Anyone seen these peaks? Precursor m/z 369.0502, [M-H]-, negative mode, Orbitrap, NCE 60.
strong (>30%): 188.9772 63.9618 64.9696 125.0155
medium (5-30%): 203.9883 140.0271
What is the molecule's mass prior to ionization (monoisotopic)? 370.0576
Which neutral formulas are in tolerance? C16H19ClN2O2S2 (-0.5 ppm), C23H12FO2P (+4.3 ppm), C8H17F3N4O5S2 (-4.8 ppm); 96 CHNOPSFCl formulas within 5 ppm
Q: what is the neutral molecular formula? C16H19ClN2O2S2
Resolved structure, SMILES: Clc1ccc(C)c(S(=O)(=O)NC2CCN(Cc3ccsc3)C2)c1
